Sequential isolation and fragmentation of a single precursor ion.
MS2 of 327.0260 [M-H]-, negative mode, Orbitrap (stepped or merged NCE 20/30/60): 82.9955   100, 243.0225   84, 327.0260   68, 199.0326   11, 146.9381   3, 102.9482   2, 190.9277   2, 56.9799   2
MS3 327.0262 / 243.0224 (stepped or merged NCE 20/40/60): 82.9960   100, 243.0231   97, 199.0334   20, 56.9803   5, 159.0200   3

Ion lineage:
C16H11N2O2S2-, minus C4H4S gives C12H7N2O2S-
Formula	C16H12N2O2S2
Smiles	c1(C(=O)Nc2ccccc2NC(=O)c2cccs2)cccs1
